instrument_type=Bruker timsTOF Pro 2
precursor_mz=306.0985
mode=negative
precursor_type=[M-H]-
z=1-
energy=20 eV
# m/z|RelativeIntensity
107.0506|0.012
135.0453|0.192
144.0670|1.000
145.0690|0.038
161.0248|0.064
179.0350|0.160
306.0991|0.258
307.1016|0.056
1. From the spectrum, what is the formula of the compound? C15H17NO6
2. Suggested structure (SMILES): O=C(O)CC1CN(C(=O)Cc2ccc3c(c2)OCO3)CCO1
